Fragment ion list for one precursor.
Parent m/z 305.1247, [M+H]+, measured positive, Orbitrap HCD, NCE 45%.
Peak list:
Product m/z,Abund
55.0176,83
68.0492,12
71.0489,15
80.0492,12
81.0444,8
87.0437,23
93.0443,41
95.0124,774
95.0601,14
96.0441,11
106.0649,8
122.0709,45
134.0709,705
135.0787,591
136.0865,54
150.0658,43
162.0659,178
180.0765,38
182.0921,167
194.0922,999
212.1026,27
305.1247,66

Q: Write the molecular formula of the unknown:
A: C14H16N4O4
Q: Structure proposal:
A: COC(=O)C1CCc2nnc(CNC(=O)c3ccco3)n2C1
